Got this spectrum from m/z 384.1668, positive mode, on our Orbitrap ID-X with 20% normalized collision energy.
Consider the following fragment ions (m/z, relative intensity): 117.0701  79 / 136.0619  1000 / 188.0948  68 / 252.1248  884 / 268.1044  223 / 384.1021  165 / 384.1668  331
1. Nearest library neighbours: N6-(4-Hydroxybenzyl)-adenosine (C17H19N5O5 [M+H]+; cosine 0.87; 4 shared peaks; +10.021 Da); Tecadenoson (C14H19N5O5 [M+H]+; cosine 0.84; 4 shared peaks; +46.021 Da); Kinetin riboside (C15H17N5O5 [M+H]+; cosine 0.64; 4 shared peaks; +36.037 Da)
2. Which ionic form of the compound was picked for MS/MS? [M+H]+
3. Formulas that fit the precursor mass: C19H21N5O4 (+0.4 ppm), C12H27ClN7O3P (-1.6 ppm), C15H28F2N3O2PS (-3.3 ppm); 42 CHNOPSFCl formulas within 5 ppm
4. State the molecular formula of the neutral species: C19H21N5O4
5. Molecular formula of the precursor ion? C19H22N5O4+
6. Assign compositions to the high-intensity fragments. 268.1044 C10H14N5O4+, 252.1248 C14H14N5+, 136.0619 C5H6N5+, 117.0701 C9H9+
7. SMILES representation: OCC1OC(n2cnc3c(NC4CCc5ccccc54)ncnc32)C(O)C1O
